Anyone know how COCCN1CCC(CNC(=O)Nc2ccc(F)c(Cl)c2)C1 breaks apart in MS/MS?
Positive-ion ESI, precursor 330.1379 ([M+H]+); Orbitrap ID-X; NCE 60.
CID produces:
>30%: m/z 153.1018 [C8H13N2O+]
5-30%: m/z 55.0542 [C4H7+] / 56.0493 [C3H6N+] / 59.0490 [C3H7O+] / 70.0647 [C4H8N+] / 110.0962 [C7H12N+]
